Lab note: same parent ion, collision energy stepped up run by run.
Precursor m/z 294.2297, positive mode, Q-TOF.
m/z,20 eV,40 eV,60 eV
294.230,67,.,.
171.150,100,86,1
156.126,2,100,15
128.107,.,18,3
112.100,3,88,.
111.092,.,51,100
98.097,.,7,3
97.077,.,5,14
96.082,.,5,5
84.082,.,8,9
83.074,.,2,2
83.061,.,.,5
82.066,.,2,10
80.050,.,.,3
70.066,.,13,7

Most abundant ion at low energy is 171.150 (C9H19N2O+); at high energy it is 111.092 (C6H11N2+).
adduct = [M+H]+
fragments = 171.150 C9H19N2O+; 128.107 C7H14NO+; 112.100 C6H12N2+; 111.092 C6H11N2+; 97.077 C5H9N2+; 70.066 C4H8N+
formula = C15H27N5O
smiles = C1CN(CCOC)C(C)CN1Cc1nnc2n1CCCC2
